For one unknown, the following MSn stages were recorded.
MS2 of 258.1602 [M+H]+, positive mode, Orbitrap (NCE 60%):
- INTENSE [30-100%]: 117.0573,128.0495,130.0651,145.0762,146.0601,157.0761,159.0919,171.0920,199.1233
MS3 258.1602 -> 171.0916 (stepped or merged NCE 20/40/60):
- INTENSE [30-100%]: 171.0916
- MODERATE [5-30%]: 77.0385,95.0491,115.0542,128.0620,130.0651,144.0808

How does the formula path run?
C15H20N3O+ -(C4H9NO)-> C11H11N2+
Question: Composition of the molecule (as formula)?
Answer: C15H19N3O
Question: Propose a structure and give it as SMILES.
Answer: c1ccccc1-n1cc(CNC(C)=O)c(C(C)C)n1
